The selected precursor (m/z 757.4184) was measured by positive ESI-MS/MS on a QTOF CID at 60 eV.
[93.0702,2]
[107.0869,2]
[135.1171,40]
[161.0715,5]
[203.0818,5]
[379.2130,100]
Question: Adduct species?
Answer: [2M+H]+
Question: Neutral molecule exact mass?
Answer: 378.2056
Question: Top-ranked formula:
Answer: C22H26N4O2
Question: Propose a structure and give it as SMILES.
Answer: Cc1[nH]c(=O)c(C#N)c(C)c1CCc1nc(C23CC4CC(CC(C4)C2)C3)no1
Question: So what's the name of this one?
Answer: 5-{2-[3-(adamantan-1-yl)-1,2,4-oxadiazol-5-yl]ethyl}-4,6-dimethyl-2-oxo-1,2-dihydropyridine-3-carbonitrile
